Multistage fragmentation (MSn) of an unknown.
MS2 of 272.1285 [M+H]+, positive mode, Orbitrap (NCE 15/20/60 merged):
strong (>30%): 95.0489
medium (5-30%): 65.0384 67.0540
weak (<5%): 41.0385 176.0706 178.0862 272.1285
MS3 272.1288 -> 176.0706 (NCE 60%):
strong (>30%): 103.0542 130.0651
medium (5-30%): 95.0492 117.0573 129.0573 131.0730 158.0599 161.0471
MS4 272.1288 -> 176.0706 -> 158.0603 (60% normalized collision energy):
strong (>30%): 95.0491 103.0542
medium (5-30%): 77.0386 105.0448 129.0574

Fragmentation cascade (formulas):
C16H18NO3+ -(C6H8O)-> C10H10NO2+ -(H2O)-> C10H8NO+
1. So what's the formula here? C16H17NO3
2. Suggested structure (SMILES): Cc1ccoc1CN1CCc2c(cccc2C(=O)O)C1
